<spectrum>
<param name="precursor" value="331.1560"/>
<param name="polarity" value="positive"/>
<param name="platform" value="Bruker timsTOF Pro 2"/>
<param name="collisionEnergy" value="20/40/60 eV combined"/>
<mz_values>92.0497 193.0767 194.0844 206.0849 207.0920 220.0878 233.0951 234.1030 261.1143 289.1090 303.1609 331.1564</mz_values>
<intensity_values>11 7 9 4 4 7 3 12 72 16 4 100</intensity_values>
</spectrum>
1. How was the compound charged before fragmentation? [M+H]+
2. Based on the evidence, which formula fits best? C20H18N4O
3. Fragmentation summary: 289.1090 C17H13N4O+, 261.1143 C16H13N4+, 207.0920 C14H11N2+, 194.0844 C13H10N2+, 193.0767 C13H9N2+
4. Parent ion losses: C3H6 (propene) to 289.1090
5. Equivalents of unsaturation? 14
6. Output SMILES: CCCn1c(-c2ccc(Oc3cnccn3)cc2)nc2ccccc21
